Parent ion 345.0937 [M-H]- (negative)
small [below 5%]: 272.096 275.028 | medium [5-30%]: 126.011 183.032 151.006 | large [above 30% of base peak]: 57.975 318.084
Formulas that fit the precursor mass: C17H19ClN4S (-2.7 ppm), C13H21ClF2O6 (+4.3 ppm), C14H19F5O2S (-4.7 ppm), C12H21F2O7P (+4.9 ppm); 46 CHNOPSFCl formulas within 5 ppm
What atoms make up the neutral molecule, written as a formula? C17H19ClN4S
Label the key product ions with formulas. 318.084 C16H17ClN3S-; 272.096 C15H15ClN3-; 151.006 C7H4ClN2-; 126.011 C6H5ClN-; 57.975 CNS-
Inferred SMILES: Clc1cccc(NC2=NC(=S)N(CC#N)C23CCC(C)CC3)c1
Instrument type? Orbitrap ID-X
Which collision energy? NCE 60%
